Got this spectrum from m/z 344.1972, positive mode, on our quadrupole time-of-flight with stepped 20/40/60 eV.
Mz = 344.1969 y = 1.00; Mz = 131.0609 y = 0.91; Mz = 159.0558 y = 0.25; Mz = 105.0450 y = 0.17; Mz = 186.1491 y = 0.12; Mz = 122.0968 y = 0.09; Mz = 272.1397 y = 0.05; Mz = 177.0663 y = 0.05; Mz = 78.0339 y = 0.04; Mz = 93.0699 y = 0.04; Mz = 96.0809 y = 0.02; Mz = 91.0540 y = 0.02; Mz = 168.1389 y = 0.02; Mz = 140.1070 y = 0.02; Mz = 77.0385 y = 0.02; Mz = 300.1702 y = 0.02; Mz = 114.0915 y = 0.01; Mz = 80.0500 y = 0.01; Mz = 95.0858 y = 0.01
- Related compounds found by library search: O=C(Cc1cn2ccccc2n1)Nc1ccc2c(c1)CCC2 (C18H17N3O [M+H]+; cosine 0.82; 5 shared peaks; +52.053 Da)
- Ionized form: [M+H]+
- what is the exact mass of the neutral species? 343.1896
- Which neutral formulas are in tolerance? C19H25N3O3 (+1.0 ppm), C16H26FN3O4 (-2.4 ppm), C15H29F3NO2P (+3.3 ppm), C15H31ClFNO4 (-7.7 ppm); 38 CHNOPSFCl formulas within 10 ppm
- What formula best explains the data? C19H25N3O3
- Which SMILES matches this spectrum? CCOC1CC(O)C12CCN(C(=O)Cc1cn3ccccc3n1)CC2
